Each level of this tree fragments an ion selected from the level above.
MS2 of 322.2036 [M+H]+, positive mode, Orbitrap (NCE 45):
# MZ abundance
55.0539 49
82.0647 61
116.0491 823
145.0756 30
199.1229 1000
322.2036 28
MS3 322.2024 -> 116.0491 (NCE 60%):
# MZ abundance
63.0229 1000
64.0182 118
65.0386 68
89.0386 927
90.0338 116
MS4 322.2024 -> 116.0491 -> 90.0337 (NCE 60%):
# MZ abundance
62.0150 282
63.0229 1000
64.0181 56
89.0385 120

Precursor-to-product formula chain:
C19H24N5+ -(C11H18N4)-> C8H6N+ -(C2H2)-> C6H4N+
Question: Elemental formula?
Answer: C19H23N5
Question: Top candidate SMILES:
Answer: Cc1cnc(N(C)C2CCCN(Cc3cccc(C#N)c3)C2)nc1
